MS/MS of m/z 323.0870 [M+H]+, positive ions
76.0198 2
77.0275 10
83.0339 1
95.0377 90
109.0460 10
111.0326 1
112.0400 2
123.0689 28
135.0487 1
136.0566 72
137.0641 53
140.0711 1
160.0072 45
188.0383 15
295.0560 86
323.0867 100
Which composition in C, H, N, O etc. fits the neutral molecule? C15H15FN2O3S
SMILES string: CCOc1ccc(S(=O)(=O)N2CCc3ccc(F)cc32)cn1
Instrument: Bruker timsTOF Pro 2
Energy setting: stepped 20/40/60 eV
CCS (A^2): 172.9
